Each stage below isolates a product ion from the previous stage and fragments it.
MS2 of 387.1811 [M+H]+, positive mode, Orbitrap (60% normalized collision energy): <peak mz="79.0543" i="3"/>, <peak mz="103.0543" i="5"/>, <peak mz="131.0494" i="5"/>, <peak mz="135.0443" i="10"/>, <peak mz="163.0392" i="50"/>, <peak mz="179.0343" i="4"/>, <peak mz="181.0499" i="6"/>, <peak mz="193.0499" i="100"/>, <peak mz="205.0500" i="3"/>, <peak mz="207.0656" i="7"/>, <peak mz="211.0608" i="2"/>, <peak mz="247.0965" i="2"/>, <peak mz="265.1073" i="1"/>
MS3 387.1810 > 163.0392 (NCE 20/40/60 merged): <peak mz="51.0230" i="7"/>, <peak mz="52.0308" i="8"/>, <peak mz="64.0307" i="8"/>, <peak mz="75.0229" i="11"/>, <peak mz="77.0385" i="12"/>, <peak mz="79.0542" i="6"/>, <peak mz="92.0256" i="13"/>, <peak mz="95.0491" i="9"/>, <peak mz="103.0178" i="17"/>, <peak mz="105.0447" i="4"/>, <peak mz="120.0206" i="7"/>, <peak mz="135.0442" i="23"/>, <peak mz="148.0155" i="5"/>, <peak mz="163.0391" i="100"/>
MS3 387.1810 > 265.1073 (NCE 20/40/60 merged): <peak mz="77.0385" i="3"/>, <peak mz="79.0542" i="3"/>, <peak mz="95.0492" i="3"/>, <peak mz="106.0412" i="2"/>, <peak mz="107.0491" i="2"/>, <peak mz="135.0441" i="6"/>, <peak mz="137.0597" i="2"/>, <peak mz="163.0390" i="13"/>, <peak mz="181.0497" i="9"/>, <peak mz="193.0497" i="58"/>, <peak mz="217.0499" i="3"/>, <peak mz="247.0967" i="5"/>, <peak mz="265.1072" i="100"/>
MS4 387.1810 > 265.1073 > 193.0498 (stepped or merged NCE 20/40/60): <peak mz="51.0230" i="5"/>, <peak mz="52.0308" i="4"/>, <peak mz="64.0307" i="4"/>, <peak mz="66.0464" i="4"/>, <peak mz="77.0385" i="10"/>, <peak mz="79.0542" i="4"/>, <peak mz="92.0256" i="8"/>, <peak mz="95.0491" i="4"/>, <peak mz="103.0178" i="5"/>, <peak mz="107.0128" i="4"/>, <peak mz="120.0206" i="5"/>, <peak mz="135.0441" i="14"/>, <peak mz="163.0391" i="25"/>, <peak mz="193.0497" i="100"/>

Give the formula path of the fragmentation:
C22H27O6+ -(C13H20O3)-> C9H7O3+
C22H27O6+ -(C8H10O)-> C14H17O5+ -(C4H8O)-> C10H9O4+
- Which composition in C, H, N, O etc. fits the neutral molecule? C22H26O6
- So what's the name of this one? 8-(2,3-dihydroxy-3-methylbutyl)-5,7-dimethoxy-2-phenyl-2,3-dihydrochromen-4-one
- Resolved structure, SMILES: COc1cc(OC)c2c(c1CC(O)C(C)(C)O)OC(c1ccccc1)CC2=O
